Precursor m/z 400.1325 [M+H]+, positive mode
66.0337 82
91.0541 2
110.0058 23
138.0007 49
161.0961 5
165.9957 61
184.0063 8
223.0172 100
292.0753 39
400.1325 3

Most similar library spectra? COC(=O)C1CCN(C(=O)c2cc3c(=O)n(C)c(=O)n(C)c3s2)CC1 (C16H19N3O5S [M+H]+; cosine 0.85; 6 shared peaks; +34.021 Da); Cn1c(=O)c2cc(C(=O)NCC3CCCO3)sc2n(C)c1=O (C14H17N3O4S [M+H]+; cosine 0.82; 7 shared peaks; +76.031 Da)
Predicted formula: C20H21N3O4S
Peak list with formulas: 292.0753 C13H14N3O3S+, 223.0172 C9H7N2O3S+, 165.9957 C7H4NO2S+, 161.0961 C11H13O+, 66.0337 C4H4N+
Motif-indicating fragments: 91.0541 = benzyl/tropylium
SMILES: c1(C2CCCN2C(=O)c2cc3c(=O)n(C)c(=O)n(C)c3s2)ccc(OC)cc1
Which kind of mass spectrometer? Orbitrap ID-X, MSn scans merged into one pseudo-MS2
Energy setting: NCE 15/20/40/60 merged
